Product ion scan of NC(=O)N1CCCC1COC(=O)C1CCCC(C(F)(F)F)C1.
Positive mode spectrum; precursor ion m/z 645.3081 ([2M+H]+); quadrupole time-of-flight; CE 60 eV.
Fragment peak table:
mz:84.081, height:13; mz:102.092, height:14; mz:110.060, height:2; mz:127.087, height:100; mz:128.072, height:35; mz:131.067, height:14; mz:145.098, height:64; mz:151.068, height:3; mz:151.074, height:13
Collision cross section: 248.1
